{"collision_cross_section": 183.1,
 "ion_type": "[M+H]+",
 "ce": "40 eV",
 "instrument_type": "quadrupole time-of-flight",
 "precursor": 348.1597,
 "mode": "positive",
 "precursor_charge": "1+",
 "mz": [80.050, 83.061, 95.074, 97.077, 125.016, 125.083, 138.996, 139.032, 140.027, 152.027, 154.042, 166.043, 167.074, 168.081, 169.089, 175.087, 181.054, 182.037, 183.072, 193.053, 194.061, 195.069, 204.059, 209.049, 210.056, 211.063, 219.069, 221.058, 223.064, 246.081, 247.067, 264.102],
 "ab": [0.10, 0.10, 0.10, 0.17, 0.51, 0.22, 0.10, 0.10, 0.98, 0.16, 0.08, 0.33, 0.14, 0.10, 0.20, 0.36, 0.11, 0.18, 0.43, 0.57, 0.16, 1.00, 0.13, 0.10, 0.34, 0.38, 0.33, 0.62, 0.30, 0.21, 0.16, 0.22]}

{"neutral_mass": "347.1513", "precursor_ion": "C17H23ClN5O+", "fragments": "221.058 C10H10ClN4+, 195.069 C10H12ClN2+, 140.027 C7H7ClN+", "diagnostic_ions": "125.016 = chlorobenzyl", "formula": "C17H22ClN5O", "rdbe": "9", "groups": "lactam; tertiary amine; benzene ring; piperazine; aryl chloride", "smiles": "CC(C)(C)n1cc(CN2CCNC(=O)C2c2ccccc2Cl)nn1", "name": "4-[(1-tert-butyl-1H-1,2,3-triazol-4-yl)methyl]-3-(2-chlorophenyl)piperazin-2-one"}
